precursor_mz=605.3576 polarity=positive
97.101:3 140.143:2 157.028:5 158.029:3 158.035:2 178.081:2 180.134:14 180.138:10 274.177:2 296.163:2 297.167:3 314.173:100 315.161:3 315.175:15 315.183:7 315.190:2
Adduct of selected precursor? [2M+Na]+. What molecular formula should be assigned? C17H25NO3. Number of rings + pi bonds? 6. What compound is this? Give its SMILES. c1cccc(CC(=O)N(CCO)CC2CCCCC2)c1O. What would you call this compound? N-(cyclohexylmethyl)-N-(2-hydroxyethyl)-2-(2-hydroxyphenyl)acetamide. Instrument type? Bruker timsTOF Pro 2. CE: 60 eV. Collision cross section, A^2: 248.5.
